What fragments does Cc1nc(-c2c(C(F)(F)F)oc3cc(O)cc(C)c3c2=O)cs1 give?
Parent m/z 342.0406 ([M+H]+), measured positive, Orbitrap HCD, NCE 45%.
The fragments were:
204.0242:24,
216.0459:22,
233.0070:44,
245.0241:31,
253.0130:103,
273.0196:24,
281.0081:149,
294.0396:263 <C14H10F2NO2S+>,
301.0144:74,
322.0344:1000 <C15H10F2NO3S+>,
342.0404:244 <C15H11F3NO3S+>
